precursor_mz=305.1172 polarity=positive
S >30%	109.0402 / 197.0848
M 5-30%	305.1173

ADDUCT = [M+H]+
CANDIDATE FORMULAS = C15H17ClN4O (+2.7 ppm), C18H15F3O (+8.0 ppm), C16H12N6O (+8.8 ppm); 51 CHNOPSFCl formulas within 10 ppm
FORMULA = C15H17ClN4O
PRECURSOR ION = C15H18ClN4O+
FRAGMENTS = 197.0848 C10H14ClN2+; 109.0402 C5H5N2O+
GROUPS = amide; aniline nitrogen; benzene ring; piperazine; pyrazole; aryl chloride
SMILES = Cc1[nH]ncc1C(=O)N1CCN(c2cccc(Cl)c2)CC1
INSTRUMENT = Bruker timsTOF Pro 2
COLLISION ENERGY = 20 eV
CCS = 175.9
